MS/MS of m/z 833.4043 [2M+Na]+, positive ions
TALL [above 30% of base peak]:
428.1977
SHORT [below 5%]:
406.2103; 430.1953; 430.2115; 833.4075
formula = C21H31N3O3S
fragments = 428.1977 C21H31N3NaO3S+
instrument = Bruker timsTOF Pro 2
collision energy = 20 eV
ccs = 286.1
